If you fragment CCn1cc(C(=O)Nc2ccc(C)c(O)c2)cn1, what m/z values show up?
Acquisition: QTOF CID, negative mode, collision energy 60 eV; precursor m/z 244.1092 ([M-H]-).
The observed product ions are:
66.0009 (12), 67.0296 (7), 95.0612 (13), 107.0361 (15), 108.0450 (20), 122.0617 (100), 148.0395 (30)
